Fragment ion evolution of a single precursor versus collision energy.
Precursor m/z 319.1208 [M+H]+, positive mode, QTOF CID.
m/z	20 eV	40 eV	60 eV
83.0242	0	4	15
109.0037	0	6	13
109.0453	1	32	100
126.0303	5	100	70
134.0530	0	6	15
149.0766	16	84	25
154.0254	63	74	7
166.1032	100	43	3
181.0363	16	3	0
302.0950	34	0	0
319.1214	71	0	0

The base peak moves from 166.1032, C10H13FN+, at the lowest energy to 109.0453, C7H6F+, at the highest.
Question: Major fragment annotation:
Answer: 302.0950 C15H13FN3O3+; 181.0363 C6H5N4O3+; 166.1032 C10H13FN+; 154.0254 C5H4N3O3+; 149.0766 C10H10F+; 134.0530 C9H7F+; 126.0303 C4H4N3O2+; 109.0453 C7H6F+
Question: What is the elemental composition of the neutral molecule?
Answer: C15H15FN4O3
Question: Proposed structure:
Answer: CC1c2ccc(F)cc2CCN1C(=O)c1[nH]c(=O)[nH]c(=O)c1N
